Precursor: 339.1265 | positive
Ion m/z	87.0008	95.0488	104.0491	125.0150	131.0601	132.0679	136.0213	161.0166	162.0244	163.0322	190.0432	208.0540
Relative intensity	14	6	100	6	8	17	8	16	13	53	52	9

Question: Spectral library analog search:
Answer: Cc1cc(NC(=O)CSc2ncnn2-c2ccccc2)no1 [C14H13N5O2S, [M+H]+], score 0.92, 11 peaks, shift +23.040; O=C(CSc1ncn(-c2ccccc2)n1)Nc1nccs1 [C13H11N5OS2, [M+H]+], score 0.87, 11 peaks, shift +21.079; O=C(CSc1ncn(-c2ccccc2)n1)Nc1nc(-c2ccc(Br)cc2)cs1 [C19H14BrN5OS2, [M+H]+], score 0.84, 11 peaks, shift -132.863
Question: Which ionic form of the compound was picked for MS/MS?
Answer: [M+H]+
Question: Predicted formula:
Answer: C18H18N4OS
Question: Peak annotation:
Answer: 190.0432 C9H8N3S+, 161.0166 C8H5N2S+, 136.0213 C7H6NS+, 104.0491 C7H6N+
Question: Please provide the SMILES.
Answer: CCc1cccc(NC(=O)CSc2ncnn2-c2ccccc2)c1
Question: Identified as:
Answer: N-(3-ethylphenyl)-2-[(1-phenyl-1H-1,2,4-triazol-5-yl)sulfanyl]acetamide
Question: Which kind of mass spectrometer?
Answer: Orbitrap ID-X
Question: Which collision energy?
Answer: NCE 60
